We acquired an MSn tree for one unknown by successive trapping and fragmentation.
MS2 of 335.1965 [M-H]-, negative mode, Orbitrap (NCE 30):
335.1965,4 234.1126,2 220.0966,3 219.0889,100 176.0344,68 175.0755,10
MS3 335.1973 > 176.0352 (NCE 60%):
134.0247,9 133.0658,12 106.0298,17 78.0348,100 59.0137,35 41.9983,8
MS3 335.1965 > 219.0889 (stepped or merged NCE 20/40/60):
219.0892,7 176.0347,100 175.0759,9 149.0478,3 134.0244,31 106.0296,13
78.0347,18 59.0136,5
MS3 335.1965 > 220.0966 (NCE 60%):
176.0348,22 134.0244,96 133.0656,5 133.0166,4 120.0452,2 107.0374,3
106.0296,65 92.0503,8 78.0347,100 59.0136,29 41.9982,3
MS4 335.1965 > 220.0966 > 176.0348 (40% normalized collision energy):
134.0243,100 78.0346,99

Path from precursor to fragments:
C18H27N2O4- -(C9H21NO)-> C9H6NO3-
C18H27N2O4- -(C6H14NO)-> C12H13NO3-
C18H27N2O4- -(C6H13NO)-> C12H14NO3- -(C3H8)-> C9H6NO3-
FORMULA: C18H28N2O4
CLASS: Carbonyl compounds
SMILES: CCCC(=O)Nc1ccc(OCC(O)CNC(C)C)c(C(C)=O)c1
NAME: acebutolol
